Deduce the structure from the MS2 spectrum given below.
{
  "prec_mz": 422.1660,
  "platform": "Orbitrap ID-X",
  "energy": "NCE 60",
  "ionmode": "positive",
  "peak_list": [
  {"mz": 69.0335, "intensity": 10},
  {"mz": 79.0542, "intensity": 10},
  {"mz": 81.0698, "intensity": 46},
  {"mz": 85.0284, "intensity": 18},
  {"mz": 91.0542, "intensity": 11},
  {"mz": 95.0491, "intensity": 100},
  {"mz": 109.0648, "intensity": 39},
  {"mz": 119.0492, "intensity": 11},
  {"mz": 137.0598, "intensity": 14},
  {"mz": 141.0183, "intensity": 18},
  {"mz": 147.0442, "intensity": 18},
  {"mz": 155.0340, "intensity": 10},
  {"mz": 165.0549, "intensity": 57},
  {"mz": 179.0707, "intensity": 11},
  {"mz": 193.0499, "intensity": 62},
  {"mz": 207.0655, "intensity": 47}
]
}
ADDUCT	[M+NH4]+
FORMULA	C17H24O11
NAME	Hastatoside
SMILES	COC(=O)C1=COC(OC2OC(CO)C(O)C(O)C2O)C2C(C)CC(=O)C12O
REPORTED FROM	Verbena officinalis, Penstemon secundiflorus and 4 more
